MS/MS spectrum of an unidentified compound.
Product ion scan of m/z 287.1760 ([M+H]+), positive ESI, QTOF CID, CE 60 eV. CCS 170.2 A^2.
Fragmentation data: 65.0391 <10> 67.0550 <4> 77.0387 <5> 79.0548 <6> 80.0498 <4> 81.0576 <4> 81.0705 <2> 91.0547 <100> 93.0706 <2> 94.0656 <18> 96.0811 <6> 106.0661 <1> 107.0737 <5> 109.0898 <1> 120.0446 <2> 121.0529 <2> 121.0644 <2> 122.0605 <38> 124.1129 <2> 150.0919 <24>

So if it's [M+H]+, the molecule itself is 287.1760 - 1.0073 = 286.1687 Da.
Accurate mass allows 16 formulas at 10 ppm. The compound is C17H22N2O2 (+2.1 ppm, 8 rings plus double bonds).
Explaining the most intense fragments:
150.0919 C9H12NO+, loss of C8H11NO
122.0605 C7H8NO+, loss of C10H15NO
107.0737 C7H9N+, loss of C10H14NO2
96.0811 C6H10N+, loss of C11H13NO2
94.0656 C6H8N+, loss of C11H15NO2
91.0547 C7H7+, loss of C10H16N2O2; benzyl/tropylium
79.0548 C6H7+, loss of C11H16N2O2
77.0387 C6H5+, loss of C11H18N2O2; phenyl
65.0391 C5H5+, loss of C12H18N2O2
Fragment-to-structure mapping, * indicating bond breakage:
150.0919 *C(=O)c1cc(C)n(CC)c1C
96.0811 *c1cc(C)n(*)c1C
94.0656 *c1cc(C)n(*)c1C
91.0547 *Cc1ccccc1*
Answer: C17H22N2O2, Cc1cc(C(=O)NCc2ccccc2OC)c(C)n1CC
